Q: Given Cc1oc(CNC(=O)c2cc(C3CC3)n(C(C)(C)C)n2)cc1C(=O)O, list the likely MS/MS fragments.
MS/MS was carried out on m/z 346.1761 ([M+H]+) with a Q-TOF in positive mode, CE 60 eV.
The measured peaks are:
77.0404 | 0.075
79.0188 | 0.058 "C5H3O+"
93.0337 | 0.191 "C6H5O+"
121.0285 | 1.000 "C7H5O2+"
135.0564 | 0.510
139.0411 | 0.238
CCS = 260.2
